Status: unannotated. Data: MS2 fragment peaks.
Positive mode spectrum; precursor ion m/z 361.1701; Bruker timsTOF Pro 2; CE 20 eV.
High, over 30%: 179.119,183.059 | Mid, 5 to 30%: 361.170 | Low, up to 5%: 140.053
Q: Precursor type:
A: [M+H]+
Q: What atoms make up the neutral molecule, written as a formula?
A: C18H24N4O2S
Q: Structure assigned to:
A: N-[2-(5-ethyl-1,3-thiazol-2-yl)ethyl]-4-(2-hydroxyphenyl)piperazine-1-carboxamide
Q: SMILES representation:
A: CCc1cnc(CCNC(=O)N2CCN(c3ccccc3O)CC2)s1
